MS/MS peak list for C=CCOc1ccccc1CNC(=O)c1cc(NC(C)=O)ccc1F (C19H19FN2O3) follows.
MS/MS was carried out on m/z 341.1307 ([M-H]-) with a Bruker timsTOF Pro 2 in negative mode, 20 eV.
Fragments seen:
mz_values = { 132.045,152.052,195.056,265.061,280.086,341.132 };
intensity_values = { 2,76,4,4,11,100 };
Collision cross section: 180.1
